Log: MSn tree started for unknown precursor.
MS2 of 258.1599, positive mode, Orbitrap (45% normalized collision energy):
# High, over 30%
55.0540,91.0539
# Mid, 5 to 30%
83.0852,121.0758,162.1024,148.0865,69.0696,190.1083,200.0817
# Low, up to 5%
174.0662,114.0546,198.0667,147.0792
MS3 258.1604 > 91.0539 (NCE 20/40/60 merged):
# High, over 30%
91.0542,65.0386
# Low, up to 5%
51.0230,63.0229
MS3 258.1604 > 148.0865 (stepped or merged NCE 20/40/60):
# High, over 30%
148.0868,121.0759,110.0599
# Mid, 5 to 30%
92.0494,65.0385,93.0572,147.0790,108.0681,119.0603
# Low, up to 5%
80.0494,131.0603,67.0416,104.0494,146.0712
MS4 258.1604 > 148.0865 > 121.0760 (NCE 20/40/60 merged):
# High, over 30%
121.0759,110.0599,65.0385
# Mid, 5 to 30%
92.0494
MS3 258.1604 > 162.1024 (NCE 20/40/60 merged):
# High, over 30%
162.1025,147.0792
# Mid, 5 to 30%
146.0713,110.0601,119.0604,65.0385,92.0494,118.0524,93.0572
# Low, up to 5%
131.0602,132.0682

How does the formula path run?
C15H20N3O+ -(C8H13N3O)-> C7H7+
C15H20N3O+ -(C7H10O)-> C8H10N3+ -(CHN)-> C7H9N2+
C15H20N3O+ -(C6H8O)-> C9H12N3+
Which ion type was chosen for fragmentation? [M+H]+
What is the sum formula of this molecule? C15H19N3O
Any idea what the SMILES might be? Cc1cccn2c(NC(=O)C(C)C3CCC3)cnc12
